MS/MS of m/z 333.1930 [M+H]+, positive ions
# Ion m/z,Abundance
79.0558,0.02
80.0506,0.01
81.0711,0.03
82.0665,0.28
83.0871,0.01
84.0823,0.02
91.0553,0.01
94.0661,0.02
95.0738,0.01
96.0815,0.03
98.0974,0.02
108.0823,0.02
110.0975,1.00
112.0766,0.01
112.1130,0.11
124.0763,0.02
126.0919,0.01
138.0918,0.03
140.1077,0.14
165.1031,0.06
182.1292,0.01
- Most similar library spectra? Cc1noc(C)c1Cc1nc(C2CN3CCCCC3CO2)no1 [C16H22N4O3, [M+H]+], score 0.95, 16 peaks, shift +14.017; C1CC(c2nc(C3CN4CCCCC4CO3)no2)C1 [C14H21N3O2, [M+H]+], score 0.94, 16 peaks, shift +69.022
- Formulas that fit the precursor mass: C17H24N4O3 (+2.7 ppm), C16H29ClN2O3 (-2.9 ppm), C11H26F2N4O5 (-4.2 ppm), C14H28ClF3N2O (+4.5 ppm), C14H28N4O3S (-7.5 ppm); 24 CHNOPSFCl formulas within 10 ppm
- Which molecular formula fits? C17H24N4O3
- Label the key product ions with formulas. 140.1077 C8H14NO+, 138.0918 C8H12NO+, 112.1130 C7H14N+, 110.0975 C7H12N+, 82.0665 C5H8N+
- What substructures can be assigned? tertiary amine, piperidine, morpholine
- Structure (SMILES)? Cc1noc(C)c1C(C)c1nc(C2CN3CCCCC3CO2)no1
- Name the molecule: 5-[1-(3,5-dimethyl-1,2-oxazol-4-yl)ethyl]-3-{octahydropyrido[2,1-c][1,4]oxazin-3-yl}-1,2,4-oxadiazole
- Which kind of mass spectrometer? Bruker timsTOF Pro 2
- CE: 60 eV
- CCS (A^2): 189.6
